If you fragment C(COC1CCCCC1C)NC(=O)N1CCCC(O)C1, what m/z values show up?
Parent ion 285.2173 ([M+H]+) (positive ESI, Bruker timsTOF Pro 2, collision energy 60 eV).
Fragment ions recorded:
82.0298	12	C4H4NO+
82.0659	10	C5H8N+
84.0817	100	C5H10N+
85.0651	8	C5H9O+
92.0498	7	C6H6N+
97.1020	3	C7H13+
99.0557	4	C4H7N2O+
100.0764	3	C5H10NO+
102.0919	7	C5H12NO+
110.0605	9	C6H8NO+
111.0446	3	C6H7O2+
125.0717	21	C6H9N2O+
128.0704	6	C6H10NO2+
153.1029	15	C8H13N2O+
171.1130	26	C8H15N2O2+
172.0979	5	C8H14NO3+
Ion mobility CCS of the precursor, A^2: 168.3
